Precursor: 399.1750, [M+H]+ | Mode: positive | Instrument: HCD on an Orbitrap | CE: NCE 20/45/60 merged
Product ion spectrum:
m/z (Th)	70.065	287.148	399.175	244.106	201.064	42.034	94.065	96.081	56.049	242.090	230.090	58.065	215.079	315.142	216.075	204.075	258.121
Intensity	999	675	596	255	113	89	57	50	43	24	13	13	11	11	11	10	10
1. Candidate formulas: C17H21F3N6O2 (-0.2 ppm), C16H32Cl2N4OS (+0.8 ppm), C18H29ClF2O5 (+1.4 ppm), C30H22O (+1.7 ppm); 59 CHNOPSFCl formulas within 5 ppm
2. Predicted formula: C17H21F3N6O2
3. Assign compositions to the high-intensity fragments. 287.148 C13H18F3N4+; 244.106 C11H13F3N3+; 201.064 C9H8F3N2+; 70.065 C4H8N+; 42.034 C2H4N+
4. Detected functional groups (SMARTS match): amide; secondary amine; tertiary amine; piperidine; imidazole; trifluoromethyl
5. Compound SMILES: O=C(CN1CCC(c2nc(C(F)(F)F)n3c2CNCC3)CC1)Nc1ccon1
